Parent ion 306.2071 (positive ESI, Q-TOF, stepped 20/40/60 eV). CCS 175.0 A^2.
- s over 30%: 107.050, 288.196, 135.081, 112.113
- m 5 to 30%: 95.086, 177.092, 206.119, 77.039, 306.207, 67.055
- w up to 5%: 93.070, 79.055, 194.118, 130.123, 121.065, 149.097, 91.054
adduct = [M+H]+
candidate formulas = C11H27N7OS (+0.1 ppm), C18H27NO3 (+2.4 ppm), C13H28ClN5O (+5.2 ppm), C11H24FN7O2 (+7.4 ppm), C13H25F2N5O (-9.5 ppm); 10 CHNOPSFCl formulas within 10 ppm
formula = C18H27NO3
precursor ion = C18H28NO3+
fragments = 288.196 C18H26NO2+; 206.119 C12H16NO2+; 177.092 C11H13O2+; 135.081 C9H11O+; 112.113 C7H14N+; 107.050 C7H7O+; 95.086 C7H11+; 77.039 C6H5+
smiles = CCOc1ccc(CCC(=O)NCC2CCCC(O)C2)cc1
